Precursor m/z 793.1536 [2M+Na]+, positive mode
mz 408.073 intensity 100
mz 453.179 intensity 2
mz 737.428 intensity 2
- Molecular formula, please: C19H16ClN3O4
- MS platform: Bruker timsTOF Pro 2
- CE: 20 eV
- Collision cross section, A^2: 253.3
